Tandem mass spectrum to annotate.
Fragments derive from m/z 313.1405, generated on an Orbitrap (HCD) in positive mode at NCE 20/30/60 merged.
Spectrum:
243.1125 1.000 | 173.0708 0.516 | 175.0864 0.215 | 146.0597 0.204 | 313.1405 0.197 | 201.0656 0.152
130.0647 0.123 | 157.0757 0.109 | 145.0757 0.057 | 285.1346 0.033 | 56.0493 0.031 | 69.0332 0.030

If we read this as [M+H]+, the neutral should be 313.1405 - 1.0073 = 312.1332 Da.
Formula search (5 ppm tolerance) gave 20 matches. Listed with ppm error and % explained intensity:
C15H16N6O2 -0.8 ppm, 100%
C10H17ClN10 +1.9 ppm, 91%
C9H22Cl2N8 -3.9 ppm, 87%
C12H17FN6O3 -4.5 ppm, 94%
Most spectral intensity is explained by C15H16N6O2; it sits at -0.8 ppm with RDBE 11.
Annotated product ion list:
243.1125 C14H15N2O2+, loss of CH2N4
201.0656 C11H9N2O2+, loss of C4H8N4
175.0864 C10H11N2O+, loss of C5H6N4O
173.0708 C10H9N2O+, loss of C5H8N4O
157.0757 C10H9N2+, loss of C5H8N4O2
146.0597 C9H8NO+, loss of C6H9N5O
130.0647 C9H8N+, loss of C6H9N5O2
Suggested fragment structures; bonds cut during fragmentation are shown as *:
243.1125 *CCCC(=O)Nc1ccc2c(C)cc(=O)[nH]c2c1
201.0656 *C(=O)Nc1ccc2c(C)cc(=O)[nH]c2c1
175.0864 *Nc1ccc2c(C)cc(=O)[nH]c2c1
173.0708 *Nc1ccc2c(C)cc(=O)[nH]c2c1
All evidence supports C15H16N6O2 with the connectivity Cc1cc(=O)[nH]c2cc(NC(=O)CCCn3cnnn3)ccc12.
